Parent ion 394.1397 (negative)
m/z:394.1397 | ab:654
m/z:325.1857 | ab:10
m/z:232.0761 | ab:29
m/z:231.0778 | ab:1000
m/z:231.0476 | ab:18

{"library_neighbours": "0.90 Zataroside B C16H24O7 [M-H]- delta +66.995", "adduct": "[M-H]-", "neutral_mass": "395.1481", "formula": "C21H21N3O5", "fragments": "231.0778 C12H11N2O3-", "smiles": "O=C(Nc1cnc2c(c1)COCC2)C1CC(=O)N(c2ccc3c(c2)OCCO3)C1", "instrument": "Bruker timsTOF Pro 2", "collision_energy": "20 eV", "ccs": "217.4"}
